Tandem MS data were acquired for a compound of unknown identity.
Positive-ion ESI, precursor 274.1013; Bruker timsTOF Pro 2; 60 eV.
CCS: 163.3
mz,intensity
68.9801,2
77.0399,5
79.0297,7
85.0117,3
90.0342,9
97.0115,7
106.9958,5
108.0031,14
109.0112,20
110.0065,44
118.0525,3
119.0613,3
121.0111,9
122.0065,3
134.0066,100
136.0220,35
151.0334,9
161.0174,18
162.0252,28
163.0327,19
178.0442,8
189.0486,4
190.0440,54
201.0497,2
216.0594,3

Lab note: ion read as [M+H]+, so M = 274.1013 - 1.0073 = 273.0940 Da.
Taking C14H15N3OS from the 28 candidates at 10 ppm (+1.6 ppm error, RDBE 9).
My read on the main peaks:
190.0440 C9H8N3S+, loss of C5H8O
178.0442 C8H8N3S+, loss of C6H8O
163.0327 C8H7N2S+, loss of C6H9NO
162.0252 C8H6N2S+, loss of C6H10NO
161.0174 C8H5N2S+, loss of C6H11NO
79.0297 C4H3N2+, loss of C10H13NOS
77.0399 C6H5+, loss of C8H11N3OS
Candidate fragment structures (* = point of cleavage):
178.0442 *N(*)c1cc(-c2cccs2)ncn1
163.0327 *c1cc(-c2cccs2)ncn1
162.0252 *c1cc(-c2cccs2)ncn1
161.0174 *c1cc(-c2cccs2)ncn1
Final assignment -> rac-(1R,6R)-3-[6-(thiophen-2-yl)pyrimidin-4-yl]-3-azabicyclo[4.1.0]heptan-1-ol, C14H15N3OS, OC12CC1CCN(c1cc(-c3cccs3)ncn1)C2
